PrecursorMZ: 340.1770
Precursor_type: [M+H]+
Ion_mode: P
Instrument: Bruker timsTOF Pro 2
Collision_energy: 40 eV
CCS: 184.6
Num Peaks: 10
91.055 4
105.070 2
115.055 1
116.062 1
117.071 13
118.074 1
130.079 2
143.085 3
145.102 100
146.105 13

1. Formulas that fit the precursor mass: C18H21N5O2 (+0.6 ppm), C14H26FNO7 (+1.2 ppm), C18H26FNO2S (+8.5 ppm); 31 CHNOPSFCl formulas within 10 ppm
2. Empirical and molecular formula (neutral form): C18H21N5O2
3. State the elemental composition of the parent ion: C18H22N5O2+
4. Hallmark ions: 91.055 = benzyl/tropylium
5. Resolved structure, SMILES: CC1(C(=O)N2CC(n3cc(C(N)=O)nn3)C2)CCCc2ccccc21
